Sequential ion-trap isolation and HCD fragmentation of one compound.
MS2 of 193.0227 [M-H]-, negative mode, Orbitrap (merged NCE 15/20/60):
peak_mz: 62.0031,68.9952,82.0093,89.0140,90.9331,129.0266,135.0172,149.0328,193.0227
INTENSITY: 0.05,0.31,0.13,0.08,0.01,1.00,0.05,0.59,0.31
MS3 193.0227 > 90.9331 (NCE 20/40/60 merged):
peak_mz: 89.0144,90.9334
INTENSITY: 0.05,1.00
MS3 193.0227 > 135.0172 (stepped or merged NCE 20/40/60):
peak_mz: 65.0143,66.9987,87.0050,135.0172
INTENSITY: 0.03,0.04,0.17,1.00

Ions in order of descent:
C6H4F3N2O2- -(C2H2O2)-> C4H2F3N2-
formula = C6H5F3N2O2
smiles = O=C(O)Cn1ccc(C(F)(F)F)n1
